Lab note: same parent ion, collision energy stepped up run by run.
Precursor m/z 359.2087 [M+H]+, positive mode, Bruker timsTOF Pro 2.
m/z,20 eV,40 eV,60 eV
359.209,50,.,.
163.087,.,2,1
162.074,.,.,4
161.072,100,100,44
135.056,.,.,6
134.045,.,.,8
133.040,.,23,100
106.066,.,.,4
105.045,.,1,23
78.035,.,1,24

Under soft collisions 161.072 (C9H9N2O+) leads; under hard collisions 133.040 (C7H5N2O+) leads.
1. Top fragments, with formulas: 161.072 C9H9N2O+; 133.040 C7H5N2O+; 105.045 C6H5N2+; 78.035 C5H4N+
2. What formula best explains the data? C19H26N4O3
3. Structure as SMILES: NC(=O)C1CCC(C2CCN(C(=O)c3ccc(N4CCC4)nc3)CC2)O1
